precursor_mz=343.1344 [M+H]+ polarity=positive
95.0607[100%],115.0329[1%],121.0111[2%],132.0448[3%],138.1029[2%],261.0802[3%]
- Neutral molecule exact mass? 342.1263
- Empirical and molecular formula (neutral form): C16H18N6OS
- Main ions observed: 95.0607 C5H7N2+
- Which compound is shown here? 5-({methyl[(1-methyl-1H-imidazol-2-yl)methyl]amino}methyl)-N-phenyl-1,3,4-thiadiazole-2-carboxamide
- Please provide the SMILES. CN(Cc1nnc(C(=O)Nc2ccccc2)s1)Cc1nccn1C
- Which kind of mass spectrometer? Bruker timsTOF Pro 2
- Which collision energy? 40 eV
- CCS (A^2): 186.1
